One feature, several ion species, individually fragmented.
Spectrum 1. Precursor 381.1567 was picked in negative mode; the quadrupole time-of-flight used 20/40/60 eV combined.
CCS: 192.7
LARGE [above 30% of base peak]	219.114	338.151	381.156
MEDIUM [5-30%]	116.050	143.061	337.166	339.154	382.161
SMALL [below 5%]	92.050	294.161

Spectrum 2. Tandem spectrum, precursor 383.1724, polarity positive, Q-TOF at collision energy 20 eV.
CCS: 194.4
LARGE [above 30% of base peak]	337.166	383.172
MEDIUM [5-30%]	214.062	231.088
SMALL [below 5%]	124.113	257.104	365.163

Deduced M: 382.1640 from 381.1567 as [M-H]-; 382.1651 from 383.1724 as [M+H]+.
1. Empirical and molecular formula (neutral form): C20H22N4O4
2. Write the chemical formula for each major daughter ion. from the [M+H]+ precursor, 337.166 C19H21N4O2+; 257.104 C13H13N4O2+; 231.088 C11H11N4O2+; 214.062 C11H8N3O2+; 124.113 C8H14N+
3. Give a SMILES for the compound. NC(=O)c1cc(C(=O)N2C(C(=O)O)CC3CCCCC32)nn1-c1ccccc1
